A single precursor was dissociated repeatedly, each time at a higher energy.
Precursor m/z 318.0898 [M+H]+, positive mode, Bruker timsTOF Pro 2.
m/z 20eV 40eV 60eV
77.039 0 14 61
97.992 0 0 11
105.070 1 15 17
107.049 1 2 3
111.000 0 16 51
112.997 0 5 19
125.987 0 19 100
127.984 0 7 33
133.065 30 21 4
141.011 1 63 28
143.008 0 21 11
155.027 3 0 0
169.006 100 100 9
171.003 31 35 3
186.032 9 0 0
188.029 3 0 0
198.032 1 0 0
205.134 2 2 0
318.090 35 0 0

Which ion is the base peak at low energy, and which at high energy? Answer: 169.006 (C8H6ClO2+) and 125.987 (C6H3ClO+), respectively.
fragments: 169.006 C8H6ClO2+; 141.011 C7H6ClO+; 133.065 C9H9O+; 125.987 C6H3ClO+; 111.000 C6H4Cl+; 105.070 C8H9+; 97.992 C5H3Cl+; 77.039 C6H5+
formula: C17H16ClNO3
name: 3-chloro-N-[(2,3-dihydro-1-benzofuran-2-yl)methyl]-5-methoxybenzamide
smiles: c1c(Cl)cc(OC)cc1C(=O)NCC1Cc2ccccc2O1
